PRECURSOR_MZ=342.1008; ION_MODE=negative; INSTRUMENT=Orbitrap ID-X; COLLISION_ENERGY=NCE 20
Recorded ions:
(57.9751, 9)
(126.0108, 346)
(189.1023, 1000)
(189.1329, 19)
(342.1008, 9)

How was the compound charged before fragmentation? [M-H]-. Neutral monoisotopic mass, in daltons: 343.1088. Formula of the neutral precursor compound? C18H18ClN3O2. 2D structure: O=C(Nc1ccc(C(=O)N2CCCC2)cc1)Nc1cccc(Cl)c1.
